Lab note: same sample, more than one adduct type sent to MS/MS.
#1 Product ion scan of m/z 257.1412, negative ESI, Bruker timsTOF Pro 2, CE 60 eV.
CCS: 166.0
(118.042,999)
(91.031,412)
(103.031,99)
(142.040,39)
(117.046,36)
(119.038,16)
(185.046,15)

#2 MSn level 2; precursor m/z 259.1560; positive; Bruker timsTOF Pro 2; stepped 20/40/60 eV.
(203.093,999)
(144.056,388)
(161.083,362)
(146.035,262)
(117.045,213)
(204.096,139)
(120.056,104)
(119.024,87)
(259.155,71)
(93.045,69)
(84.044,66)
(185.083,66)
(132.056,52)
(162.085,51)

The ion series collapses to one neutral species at 258.1485 from 257.1412 as [M-H]-, 258.1487 from 259.1560 as [M+H]+.
Which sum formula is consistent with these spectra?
C14H18N4O
Label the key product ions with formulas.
from the [M+H]+ precursor, 203.093 C10H11N4O+, 161.083 C8H9N4+, 144.056 C8H6N3+, 120.056 C6H6N3+, 117.045 C7H5N2+
Best-matching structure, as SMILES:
CC(C)(C)N1CC(Nc2ccc(C#N)nc2)CC1=O
